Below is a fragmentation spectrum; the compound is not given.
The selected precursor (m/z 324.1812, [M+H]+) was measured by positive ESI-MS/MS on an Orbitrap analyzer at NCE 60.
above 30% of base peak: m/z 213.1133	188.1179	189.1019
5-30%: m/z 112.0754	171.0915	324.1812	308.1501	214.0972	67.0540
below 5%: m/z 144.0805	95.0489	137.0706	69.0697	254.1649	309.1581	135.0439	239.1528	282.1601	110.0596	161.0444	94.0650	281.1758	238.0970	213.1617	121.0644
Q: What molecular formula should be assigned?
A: C18H21N5O
Q: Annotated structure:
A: [nH]1c(C(C)C)cc(=O)nc1Nc1nc(C)c2cc(C)c(C)cc2n1
